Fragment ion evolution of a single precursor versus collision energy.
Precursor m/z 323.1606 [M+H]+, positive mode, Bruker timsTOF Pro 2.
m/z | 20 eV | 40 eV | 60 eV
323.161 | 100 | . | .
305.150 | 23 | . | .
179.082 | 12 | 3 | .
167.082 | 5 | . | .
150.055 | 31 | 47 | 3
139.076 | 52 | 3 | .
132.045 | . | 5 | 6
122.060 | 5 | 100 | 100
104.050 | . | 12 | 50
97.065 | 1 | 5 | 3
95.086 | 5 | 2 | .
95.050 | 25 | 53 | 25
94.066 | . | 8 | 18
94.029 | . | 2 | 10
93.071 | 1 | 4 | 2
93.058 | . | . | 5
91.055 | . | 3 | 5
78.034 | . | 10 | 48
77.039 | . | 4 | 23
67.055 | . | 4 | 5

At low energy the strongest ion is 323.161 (C16H23N2O5+), but at high energy 122.060 (C7H8NO+) outgrows it.
FORMULA: C16H22N2O5
SMILES: CCOc1cccnc1C(=O)NCC(C(=O)O)C1CCOCC1
